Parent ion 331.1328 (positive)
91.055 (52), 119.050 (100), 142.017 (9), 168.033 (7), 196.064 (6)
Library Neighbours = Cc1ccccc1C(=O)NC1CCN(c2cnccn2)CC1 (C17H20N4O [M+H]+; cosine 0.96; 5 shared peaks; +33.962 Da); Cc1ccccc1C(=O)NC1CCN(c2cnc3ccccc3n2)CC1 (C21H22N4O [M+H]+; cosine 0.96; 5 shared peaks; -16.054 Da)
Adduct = [M+H]+
Candidate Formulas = C17H19ClN4O (+2.4 ppm), C10H13F3N10 (-6.5 ppm), C20H17F3O (+7.2 ppm); 64 CHNOPSFCl formulas within 10 ppm
Formula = C17H19ClN4O
Precursor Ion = C17H20ClN4O+
Fragments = 142.017 C5H5ClN3+, 119.050 C8H7O+, 91.055 C7H7+
Groups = amide; benzene ring; piperidine; pyrimidine; aryl chloride
Smiles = Cc1ccccc1C(=O)NC1CCN(c2ncc(Cl)cn2)CC1
Instrument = Bruker timsTOF Pro 2
Collision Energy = 40 eV
Ccs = 177.6
